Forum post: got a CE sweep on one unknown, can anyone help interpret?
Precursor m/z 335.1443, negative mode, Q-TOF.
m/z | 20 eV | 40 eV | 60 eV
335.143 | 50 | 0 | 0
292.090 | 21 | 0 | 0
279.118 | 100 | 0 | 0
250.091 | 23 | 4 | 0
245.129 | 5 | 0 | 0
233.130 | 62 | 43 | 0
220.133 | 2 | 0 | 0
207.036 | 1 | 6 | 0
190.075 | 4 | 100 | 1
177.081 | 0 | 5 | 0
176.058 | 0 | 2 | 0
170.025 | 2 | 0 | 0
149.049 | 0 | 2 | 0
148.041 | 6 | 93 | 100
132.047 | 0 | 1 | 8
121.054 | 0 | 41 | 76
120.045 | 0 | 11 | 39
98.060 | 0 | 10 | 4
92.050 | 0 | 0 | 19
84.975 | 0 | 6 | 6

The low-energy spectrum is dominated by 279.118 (C14H19N2O2S-), the high-energy spectrum by 148.041 (C8H6NO2-).
1. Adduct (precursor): [M-H]-
2. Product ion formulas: 292.090 C14H16N2O3S-; 279.118 C14H19N2O2S-; 250.091 C13H16NO2S-; 233.130 C13H17N2O2-; 148.041 C8H6NO2-; 121.054 C7H7NO-; 120.045 C7H6NO-; 98.060 C5H8NO-
3. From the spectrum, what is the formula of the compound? C17H24N2O3S
4. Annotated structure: CCC(=O)N1CSCC1C(=O)Nc1ccc(OC(C)C)cc1C
5. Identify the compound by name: N-[2-methyl-4-(propan-2-yloxy)phenyl]-3-propanoyl-1,3-thiazolidine-4-carboxamide
